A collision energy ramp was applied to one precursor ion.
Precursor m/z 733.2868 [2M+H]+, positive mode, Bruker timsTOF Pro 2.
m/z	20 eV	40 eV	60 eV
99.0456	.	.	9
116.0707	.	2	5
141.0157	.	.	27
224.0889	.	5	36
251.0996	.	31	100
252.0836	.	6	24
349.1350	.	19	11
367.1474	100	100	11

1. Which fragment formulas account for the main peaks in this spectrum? 252.0836 C13H12F2NO2+
2. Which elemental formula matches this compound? C18H20F2N2O4
3. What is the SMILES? O=C(NCC1(C(=O)O)CC1)C1CCN(C(=O)c2ccc(F)cc2F)CC1
